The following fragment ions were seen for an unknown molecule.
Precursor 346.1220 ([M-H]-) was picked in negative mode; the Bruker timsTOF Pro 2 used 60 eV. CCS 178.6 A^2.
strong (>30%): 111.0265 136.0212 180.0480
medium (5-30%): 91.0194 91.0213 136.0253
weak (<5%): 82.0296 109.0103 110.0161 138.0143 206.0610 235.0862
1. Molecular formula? C17H18FN3O4
2. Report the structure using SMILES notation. o1nc(C)cc1C(=O)N1CCCC(NC(=O)c2cccc(F)c2O)C1
3. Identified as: 3-fluoro-2-hydroxy-N-[(3R)-1-(3-methyl-1,2-oxazole-5-carbonyl)piperidin-3-yl]benzamide
